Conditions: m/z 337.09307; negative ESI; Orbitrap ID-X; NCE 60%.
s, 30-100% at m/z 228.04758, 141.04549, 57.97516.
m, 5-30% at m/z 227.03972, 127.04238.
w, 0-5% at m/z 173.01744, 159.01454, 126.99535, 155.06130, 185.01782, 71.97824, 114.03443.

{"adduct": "[M-H]-", "formula": "C18H15FN4S", "smiles": "Cn1c(SCc2ccc(F)cc2)nnc1-c1c[nH]c2ccccc12"}
